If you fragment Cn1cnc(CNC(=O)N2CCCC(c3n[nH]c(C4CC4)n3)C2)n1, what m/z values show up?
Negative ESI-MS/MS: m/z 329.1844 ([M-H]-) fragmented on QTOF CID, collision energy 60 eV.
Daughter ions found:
TALL, > 30 %:
121.064 122.072 [C6H8N3-] 134.072 [C7H8N3-] 191.131 [C10H15N4-]
MEDIUM, 5–30 %:
147.081 189.114 [C10H13N4-]
SHORT, ≤ 5 %:
148.087 [C8H10N3-] 160.087 [C9H10N3-]
CCS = 176.4
